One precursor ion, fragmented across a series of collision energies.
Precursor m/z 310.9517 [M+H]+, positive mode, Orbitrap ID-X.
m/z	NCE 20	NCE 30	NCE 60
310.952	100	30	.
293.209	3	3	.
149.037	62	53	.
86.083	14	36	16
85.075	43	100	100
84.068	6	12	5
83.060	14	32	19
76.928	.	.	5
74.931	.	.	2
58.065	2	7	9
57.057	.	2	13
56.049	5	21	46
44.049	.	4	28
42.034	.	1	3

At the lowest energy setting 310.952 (C8H12BrN2O2S2+) is the base peak; at the highest, 85.075 (C4H9N2+) is.
Fragment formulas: 149.037 C4H9N2O2S+; 86.083 C4H10N2+; 85.075 C4H9N2+; 84.068 C4H8N2+; 83.060 C4H7N2+; 57.057 C3H7N+; 56.049 C3H6N+; 44.049 C2H6N+
Formula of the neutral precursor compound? C8H11BrN2O2S2
Please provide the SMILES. O=S(=O)(c1ccc(Br)s1)N1CCNCC1
